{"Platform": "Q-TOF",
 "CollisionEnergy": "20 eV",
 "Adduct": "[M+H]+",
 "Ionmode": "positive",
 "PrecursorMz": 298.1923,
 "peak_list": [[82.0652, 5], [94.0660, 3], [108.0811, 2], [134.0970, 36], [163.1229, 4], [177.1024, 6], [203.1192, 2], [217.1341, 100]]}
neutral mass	297.1841
fragments	217.1341 C13H17N2O+; 177.1024 C10H13N2O+; 163.1229 C10H15N2+; 134.0970 C9H12N+; 82.0652 C5H8N+
formula	C18H23N3O
rdbe	9
smiles	Cn1cccc1C1CCCN1CCC(=O)Nc1ccccc1
